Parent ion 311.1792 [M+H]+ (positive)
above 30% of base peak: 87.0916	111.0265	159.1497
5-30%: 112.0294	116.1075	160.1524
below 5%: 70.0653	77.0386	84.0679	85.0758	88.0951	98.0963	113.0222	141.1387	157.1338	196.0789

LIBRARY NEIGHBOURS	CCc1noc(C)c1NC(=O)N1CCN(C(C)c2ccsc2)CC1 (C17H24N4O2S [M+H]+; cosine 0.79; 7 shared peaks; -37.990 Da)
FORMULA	C16H26N2O2S
FRAGMENTS	159.1497 C8H19N2O+, 141.1387 C8H17N2+, 116.1075 C6H14NO+, 111.0265 C6H7S+, 87.0916 C4H11N2+
SMILES	OCC(CC)N1CCN(C(=O)CCc2ccc(C)s2)CC1
INSTRUMENT	Bruker timsTOF Pro 2
COLLISION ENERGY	40 eV
CCS	169.0
